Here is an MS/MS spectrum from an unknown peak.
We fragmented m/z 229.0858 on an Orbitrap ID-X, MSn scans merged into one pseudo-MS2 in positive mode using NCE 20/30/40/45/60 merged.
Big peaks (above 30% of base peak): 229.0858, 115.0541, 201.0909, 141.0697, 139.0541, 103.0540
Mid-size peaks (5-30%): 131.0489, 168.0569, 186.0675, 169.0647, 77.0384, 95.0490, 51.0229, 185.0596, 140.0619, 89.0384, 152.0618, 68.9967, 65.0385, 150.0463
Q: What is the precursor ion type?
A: [M+H]+
Q: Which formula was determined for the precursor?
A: C14H13O3+
Q: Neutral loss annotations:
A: CO (carbon monoxide) to 201.0909
Q: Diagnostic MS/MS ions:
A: 77.0384 = phenyl
Q: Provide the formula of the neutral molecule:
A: C14H12O3
Q: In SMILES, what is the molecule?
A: COc1cc(C=Cc2ccccc2)oc(=O)c1
Q: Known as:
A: Desmethoxyyangonin
Q: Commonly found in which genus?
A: Piper
